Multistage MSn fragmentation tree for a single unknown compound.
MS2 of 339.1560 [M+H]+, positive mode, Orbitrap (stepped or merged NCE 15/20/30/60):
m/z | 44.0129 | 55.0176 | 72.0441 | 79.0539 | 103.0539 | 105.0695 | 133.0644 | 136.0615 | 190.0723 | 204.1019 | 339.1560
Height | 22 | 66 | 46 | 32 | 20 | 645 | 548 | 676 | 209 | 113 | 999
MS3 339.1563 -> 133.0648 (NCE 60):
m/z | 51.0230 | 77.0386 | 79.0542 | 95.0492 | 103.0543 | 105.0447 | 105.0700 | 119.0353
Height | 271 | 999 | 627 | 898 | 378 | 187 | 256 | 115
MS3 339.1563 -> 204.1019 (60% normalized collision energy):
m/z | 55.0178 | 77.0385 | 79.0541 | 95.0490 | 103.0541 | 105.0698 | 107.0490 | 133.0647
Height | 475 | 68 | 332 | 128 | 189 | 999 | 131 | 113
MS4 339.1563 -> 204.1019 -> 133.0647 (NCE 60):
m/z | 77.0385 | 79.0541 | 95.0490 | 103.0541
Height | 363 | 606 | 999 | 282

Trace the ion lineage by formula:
C17H19N6O2+ -(C8H10N6O)-> C9H9O+
C17H19N6O2+ -(C5H5N5)-> C12H14NO2+ -(C3H5NO)-> C9H9O+
Question: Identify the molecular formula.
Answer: C17H18N6O2
Question: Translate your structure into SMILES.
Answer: c1(N)ncnc2c1ncn2CCC(=O)NC1COc2ccccc2C1
Question: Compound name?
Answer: 3-(6-amino-9H-purin-9-yl)-N-(3,4-dihydro-2H-1-benzopyran-3-yl)propanamide
